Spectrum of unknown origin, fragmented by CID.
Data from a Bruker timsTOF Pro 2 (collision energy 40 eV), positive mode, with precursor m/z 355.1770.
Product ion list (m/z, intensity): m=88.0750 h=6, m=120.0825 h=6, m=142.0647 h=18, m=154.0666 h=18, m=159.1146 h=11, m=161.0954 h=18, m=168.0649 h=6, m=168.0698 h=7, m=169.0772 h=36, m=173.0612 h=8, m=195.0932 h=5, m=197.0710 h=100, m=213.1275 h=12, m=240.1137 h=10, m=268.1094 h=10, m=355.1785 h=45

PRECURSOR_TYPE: [M+H]+. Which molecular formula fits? C19H22N4O3. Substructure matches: amide, aniline nitrogen, benzene ring, pyridine, morpholine. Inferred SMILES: CN(CC(=O)N1CCOCC1)C(=O)c1ccnc(-c2ccccc2)c1N.
